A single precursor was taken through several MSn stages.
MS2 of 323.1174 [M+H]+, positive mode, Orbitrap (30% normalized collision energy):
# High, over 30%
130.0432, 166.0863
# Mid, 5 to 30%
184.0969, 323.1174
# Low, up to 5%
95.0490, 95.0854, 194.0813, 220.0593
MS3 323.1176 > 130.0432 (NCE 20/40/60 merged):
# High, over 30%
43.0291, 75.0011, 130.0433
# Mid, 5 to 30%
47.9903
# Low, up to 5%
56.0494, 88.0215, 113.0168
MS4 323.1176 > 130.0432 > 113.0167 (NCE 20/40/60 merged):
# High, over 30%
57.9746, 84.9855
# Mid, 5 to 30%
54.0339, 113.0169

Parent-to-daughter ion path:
C14H19N4O3S+ -(C10H11NO3)-> C4H8N3S+ -(H3N)-> C4H5N2S+
1. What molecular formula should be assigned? C14H18N4O3S
2. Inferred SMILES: CCc1nnc(NC(=O)CN2C(=O)C3CCCCC3C2=O)s1
